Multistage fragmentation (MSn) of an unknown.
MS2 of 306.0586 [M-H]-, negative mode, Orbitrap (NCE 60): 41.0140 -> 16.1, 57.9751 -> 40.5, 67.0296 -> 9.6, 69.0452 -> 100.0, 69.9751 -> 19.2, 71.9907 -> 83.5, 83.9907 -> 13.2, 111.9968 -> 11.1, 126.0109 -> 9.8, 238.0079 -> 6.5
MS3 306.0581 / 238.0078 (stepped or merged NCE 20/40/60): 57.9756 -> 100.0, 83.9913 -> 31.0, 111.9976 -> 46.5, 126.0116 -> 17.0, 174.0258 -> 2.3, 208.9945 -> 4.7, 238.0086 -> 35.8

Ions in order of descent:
C13H13ClN5S-, minus C4H6N gives C9H7ClN4S-
1. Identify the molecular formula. C13H14ClN5S
2. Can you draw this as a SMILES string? CCn1c(CNc2ccc(Cl)cc2)nnc1SCC#N
